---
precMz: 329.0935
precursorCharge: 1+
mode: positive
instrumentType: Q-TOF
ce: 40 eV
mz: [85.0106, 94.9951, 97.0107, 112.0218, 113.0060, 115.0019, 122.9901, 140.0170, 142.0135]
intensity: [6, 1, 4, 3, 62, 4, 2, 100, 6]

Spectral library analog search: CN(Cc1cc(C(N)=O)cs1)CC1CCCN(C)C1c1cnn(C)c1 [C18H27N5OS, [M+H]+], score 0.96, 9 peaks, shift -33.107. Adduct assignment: [M+H]+. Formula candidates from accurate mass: C15H15F3N2OS (+1.5 ppm), C14H26Cl2S2 (+2.8 ppm), C10H10F2N8O3 (+5.6 ppm), C11H15F3N2O6 (-6.1 ppm), C12H16N4O5S (+6.3 ppm); 82 CHNOPSFCl formulas within 10 ppm. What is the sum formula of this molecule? C15H15F3N2OS. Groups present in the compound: amide, tertiary amine, benzene ring, thiophene, trifluoromethyl. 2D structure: CN(Cc1ccc(C(F)(F)F)cc1)Cc1cc(C(N)=O)cs1. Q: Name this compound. 5-{[methyl({[4-(trifluoromethyl)phenyl]methyl})amino]methyl}thiophene-3-carboxamide.
